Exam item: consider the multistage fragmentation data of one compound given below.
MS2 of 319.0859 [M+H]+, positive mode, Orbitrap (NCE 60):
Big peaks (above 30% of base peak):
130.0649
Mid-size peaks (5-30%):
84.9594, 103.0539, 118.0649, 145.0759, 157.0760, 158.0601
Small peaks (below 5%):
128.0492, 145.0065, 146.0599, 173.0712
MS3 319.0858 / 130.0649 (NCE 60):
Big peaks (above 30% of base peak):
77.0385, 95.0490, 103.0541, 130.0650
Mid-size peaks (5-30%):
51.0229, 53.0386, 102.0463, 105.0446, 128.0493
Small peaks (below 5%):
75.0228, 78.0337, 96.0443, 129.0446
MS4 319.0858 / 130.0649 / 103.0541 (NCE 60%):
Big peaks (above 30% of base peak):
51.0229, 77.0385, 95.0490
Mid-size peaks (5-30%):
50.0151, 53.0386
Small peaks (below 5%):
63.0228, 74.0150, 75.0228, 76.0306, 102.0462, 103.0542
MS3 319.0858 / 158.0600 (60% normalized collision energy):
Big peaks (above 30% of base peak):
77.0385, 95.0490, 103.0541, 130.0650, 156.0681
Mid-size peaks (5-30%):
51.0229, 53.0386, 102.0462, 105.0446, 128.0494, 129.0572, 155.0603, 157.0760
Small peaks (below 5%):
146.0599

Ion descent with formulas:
C14H15N4O3S+, minus C5H7N3O3S gives C9H8N+, minus CHN gives C8H7+
C14H15N4O3S+, minus C4H7N3O2S gives C10H8NO+
FORMULA: C14H14N4O3S
SMILES: Cn1cc(S(=O)(=O)NCc2cccnc2-c2ccco2)cn1
